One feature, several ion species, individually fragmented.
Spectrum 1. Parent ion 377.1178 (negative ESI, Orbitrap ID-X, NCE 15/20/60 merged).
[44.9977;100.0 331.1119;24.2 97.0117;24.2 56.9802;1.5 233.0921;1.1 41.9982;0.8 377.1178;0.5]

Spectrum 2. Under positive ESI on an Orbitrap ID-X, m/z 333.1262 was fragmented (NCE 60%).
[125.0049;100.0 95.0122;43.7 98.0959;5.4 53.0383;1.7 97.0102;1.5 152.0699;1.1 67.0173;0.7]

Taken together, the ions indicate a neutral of 332.1196 from 377.1178 as [M+HCOO]-; 332.1189 from 333.1262 as [M+H]+.
- Molecular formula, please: C17H20N2O3S
- Major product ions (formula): from the [M+H]+ precursor, 125.0049 C6H5OS+; 98.0959 C6H12N+; 95.0122 C5H3O2+
- Propose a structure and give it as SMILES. N(CC1CCN(C(=O)c2ccoc2)CC1)C(=O)c1cc(C)cs1
